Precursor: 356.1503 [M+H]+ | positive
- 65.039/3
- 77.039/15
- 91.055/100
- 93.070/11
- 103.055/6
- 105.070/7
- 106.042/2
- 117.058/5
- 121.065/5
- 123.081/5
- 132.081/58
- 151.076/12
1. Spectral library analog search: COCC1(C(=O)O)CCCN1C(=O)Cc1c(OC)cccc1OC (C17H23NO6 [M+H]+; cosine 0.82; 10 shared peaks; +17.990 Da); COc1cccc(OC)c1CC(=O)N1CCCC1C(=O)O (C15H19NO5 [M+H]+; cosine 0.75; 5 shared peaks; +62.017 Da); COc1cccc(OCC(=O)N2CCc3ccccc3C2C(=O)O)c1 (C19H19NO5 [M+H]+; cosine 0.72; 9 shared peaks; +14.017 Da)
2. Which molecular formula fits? C20H21NO5
3. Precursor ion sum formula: C20H22NO5+
4. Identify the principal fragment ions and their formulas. 151.076 C9H11O2+, 132.081 C9H10N+, 117.058 C8H7N+, 105.070 C8H9+, 103.055 C8H7+, 93.070 C7H9+, 91.055 C7H7+, 77.039 C6H5+
5. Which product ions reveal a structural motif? 91.055 = benzyl/tropylium; 77.039 = phenyl
6. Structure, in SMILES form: COc1cccc(OC)c1CC(=O)N1CCc2ccccc2C1C(=O)O
7. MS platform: Bruker timsTOF Pro 2
8. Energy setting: 60 eV
9. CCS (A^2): 180.2
